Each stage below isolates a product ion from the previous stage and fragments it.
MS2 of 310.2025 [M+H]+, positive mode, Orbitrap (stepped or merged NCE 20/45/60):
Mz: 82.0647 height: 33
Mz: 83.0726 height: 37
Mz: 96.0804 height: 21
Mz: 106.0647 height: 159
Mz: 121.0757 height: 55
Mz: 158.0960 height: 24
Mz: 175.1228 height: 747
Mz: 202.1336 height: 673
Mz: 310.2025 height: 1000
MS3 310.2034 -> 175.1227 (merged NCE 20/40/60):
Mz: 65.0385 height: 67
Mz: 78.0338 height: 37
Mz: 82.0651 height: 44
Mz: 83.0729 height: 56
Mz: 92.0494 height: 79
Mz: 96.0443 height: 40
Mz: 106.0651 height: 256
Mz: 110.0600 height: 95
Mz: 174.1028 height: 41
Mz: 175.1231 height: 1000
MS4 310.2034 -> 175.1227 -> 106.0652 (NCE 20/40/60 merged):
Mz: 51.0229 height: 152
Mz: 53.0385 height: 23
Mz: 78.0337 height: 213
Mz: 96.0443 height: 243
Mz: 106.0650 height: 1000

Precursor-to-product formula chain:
C18H24N5+ -(C7H9N3)-> C11H15N2+ -(C4H7N)-> C7H8N+
Formula	C18H23N5
Name	N-{5H,6H,7H-CYCLOPENTA[D]PYRIMIDIN-4-YL}-1-[(PYRIDIN-2-YL)METHYL]PIPERIDIN-3-AMINE
Smiles	c1ccc(CN2CCCC(Nc3ncnc4c3CCC4)C2)nc1
